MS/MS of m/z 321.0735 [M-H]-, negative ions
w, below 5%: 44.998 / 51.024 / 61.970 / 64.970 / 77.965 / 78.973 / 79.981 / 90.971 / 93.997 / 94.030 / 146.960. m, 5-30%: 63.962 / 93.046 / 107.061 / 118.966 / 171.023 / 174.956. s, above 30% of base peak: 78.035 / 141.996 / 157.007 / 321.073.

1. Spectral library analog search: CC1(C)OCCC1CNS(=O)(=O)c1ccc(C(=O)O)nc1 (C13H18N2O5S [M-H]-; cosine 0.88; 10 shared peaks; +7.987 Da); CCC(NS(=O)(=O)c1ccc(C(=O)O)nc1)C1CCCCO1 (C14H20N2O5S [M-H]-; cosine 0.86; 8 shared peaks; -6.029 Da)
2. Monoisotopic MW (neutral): 322.0810
3. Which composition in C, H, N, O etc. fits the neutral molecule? C15H18N2O2S2
4. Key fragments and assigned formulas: 171.023 C6H7N2O2S-; 157.007 C5H5N2O2S-; 141.996 C5H4NO2S-; 78.035 C5H4N-; 63.962 O2S-
5. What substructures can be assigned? sulfonamide; pyridine; thiophene
6. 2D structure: O=S(=O)(NCC1(c2ccsc2)CCCC1)c1cccnc1
7. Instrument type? Orbitrap ID-X, MSn scans merged into one pseudo-MS2
8. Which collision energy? stepped or merged NCE 20/40/45/60
